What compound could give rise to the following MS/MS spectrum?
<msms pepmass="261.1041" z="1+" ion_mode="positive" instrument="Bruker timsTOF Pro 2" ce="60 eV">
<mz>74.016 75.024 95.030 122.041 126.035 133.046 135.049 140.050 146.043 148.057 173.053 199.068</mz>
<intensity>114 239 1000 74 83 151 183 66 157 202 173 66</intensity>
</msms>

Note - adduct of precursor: [M+H]+
Monoisotopic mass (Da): 260.0961
Precursor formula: C14H14FN2O2+
Note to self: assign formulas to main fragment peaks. 199.068 C12H8FN2+; 173.053 C10H6FN2+; 95.030 C6H4F+
Write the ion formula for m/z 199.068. C12H8FN2+
Loss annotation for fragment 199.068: C2H6O2
What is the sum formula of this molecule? C14H13FN2O2
Determine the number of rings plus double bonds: 9
Groups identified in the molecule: carboxylic acid, benzene ring, pyrazole, aryl fluoride
Give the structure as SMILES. O=C(O)c1nn(-c2cccc(F)c2)c2c1CCCC2
